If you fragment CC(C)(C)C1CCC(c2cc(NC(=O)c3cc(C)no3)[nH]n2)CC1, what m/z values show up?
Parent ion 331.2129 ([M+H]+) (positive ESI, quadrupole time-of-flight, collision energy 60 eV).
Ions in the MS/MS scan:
# major
82.030
# moderate
84.045, 136.051, 122.035, 232.182, 110.036, 246.196, 134.072, 123.043, 122.072, 136.087, 84.056, 150.066
# minor
272.177, 148.087, 248.176, 120.056, 110.072, 83.086, 96.056
